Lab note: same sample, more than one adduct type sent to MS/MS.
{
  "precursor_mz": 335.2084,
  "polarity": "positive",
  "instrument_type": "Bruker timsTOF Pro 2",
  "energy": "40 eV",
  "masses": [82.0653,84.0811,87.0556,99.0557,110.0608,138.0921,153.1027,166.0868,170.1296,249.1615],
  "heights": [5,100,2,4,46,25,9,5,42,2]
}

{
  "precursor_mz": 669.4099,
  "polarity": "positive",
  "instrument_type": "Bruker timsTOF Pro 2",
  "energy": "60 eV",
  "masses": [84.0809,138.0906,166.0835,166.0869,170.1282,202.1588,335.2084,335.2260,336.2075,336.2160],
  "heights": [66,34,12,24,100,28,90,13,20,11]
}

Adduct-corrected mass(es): 334.2011 from 335.2084 as [M+H]+; 334.2013 from 669.4099 as [2M+H]+.
{"formula": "C17H26N4O3", "fragments": "from the [M+H]+ precursor, 170.1296 C8H16N3O+; 153.1027 C8H13N2O+; 138.0921 C8H12NO+; 110.0608 C6H8NO+; 84.0811 C5H10N+", "smiles": "CCc1noc(CC)c1CC(=O)N1CCCC(N2CCNC2=O)C1"}
